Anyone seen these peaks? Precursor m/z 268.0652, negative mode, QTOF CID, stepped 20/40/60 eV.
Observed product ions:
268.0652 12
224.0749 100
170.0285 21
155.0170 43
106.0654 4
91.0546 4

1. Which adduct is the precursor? [M-H]-
2. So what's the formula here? C12H15NO4S
3. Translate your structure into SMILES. C1(C(=O)O)CCN(S(=O)(=O)c2ccc(C)cc2)C1
